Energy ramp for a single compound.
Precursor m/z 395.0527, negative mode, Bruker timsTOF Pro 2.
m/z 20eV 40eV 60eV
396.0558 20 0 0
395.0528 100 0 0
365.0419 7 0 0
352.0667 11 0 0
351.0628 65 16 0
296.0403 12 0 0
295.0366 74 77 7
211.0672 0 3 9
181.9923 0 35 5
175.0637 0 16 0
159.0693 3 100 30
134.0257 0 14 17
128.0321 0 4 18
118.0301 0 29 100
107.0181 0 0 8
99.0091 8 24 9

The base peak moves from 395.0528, C17H13F2N2O5S-, at the lowest energy to 118.0301, C7H4NO-, at the highest.
What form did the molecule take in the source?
[M-H]-
Deduce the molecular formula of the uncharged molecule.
C17H14F2N2O5S
Annotated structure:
O=C(O)C1CC(=O)N(c2ccc(S(=O)(=O)Nc3ccc(F)cc3F)cc2)C1
